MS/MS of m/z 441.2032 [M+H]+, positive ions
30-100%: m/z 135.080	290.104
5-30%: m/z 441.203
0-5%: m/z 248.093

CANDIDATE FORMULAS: C25H24N6O2 (-0.3 ppm), C25H32N2OS2 (+0.7 ppm), C22H28ClF3N4 (+1.1 ppm), C22H33FN2O2S2 (-1.9 ppm), C12H26ClF5N10 (+2.0 ppm); 85 CHNOPSFCl formulas within 5 ppm
FORMULA: C25H24N6O2
PRECURSOR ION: C25H25N6O2+
FRAGMENTS: 290.104 C16H12N5O+; 135.080 C9H11O+
SMILES: CCOc1cccc(CNC(=O)CCc2nnc3c4cc(-c5ccccc5)nn4ccn23)c1
INSTRUMENT: Orbitrap ID-X
COLLISION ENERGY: NCE 30%
